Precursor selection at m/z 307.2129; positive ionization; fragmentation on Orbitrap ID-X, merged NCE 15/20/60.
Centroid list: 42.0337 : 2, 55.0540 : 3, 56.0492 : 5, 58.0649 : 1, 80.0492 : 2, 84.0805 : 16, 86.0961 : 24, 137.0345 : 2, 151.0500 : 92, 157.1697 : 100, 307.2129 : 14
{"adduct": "[M+H]+", "neutral_mass": "306.2056", "precursor_ion": "C16H27N4O2+", "fragments": "157.1697 C9H21N2+, 151.0500 C7H7N2O2+, 86.0961 C5H12N+", "formula": "C16H26N4O2", "rdbe": "6", "groups": "tertiary amine, urea, pyridine, pyrrolidine", "smiles": "CCN(CC)CC1CCN(C(=O)Nc2ccn(C)c(=O)c2)C1"}
